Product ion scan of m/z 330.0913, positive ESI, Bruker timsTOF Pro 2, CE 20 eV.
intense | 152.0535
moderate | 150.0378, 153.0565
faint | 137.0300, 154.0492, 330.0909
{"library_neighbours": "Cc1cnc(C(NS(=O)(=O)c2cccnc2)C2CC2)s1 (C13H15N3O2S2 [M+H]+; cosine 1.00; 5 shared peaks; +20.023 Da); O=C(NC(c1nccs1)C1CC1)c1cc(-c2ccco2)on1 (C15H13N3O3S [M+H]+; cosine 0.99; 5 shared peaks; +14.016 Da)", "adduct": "[M+H]+", "neutral_mass": "329.0834", "formula": "C16H15N3O3S", "smiles": "c1(C)cnc(C(NC(=O)c2cc(-c3ccco3)on2)C2CC2)s1"}
